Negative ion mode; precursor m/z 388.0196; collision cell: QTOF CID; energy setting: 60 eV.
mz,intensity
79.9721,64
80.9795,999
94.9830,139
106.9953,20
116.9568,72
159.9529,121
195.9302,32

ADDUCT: [M-H]-
NEUTRAL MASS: 389.0271
FORMULA: C14H16ClN3O4S2
RDBE: 8
SMILES: O=S(=O)(NCC1CCC(c2nc(C3CC3)no2)O1)c1ccc(Cl)s1
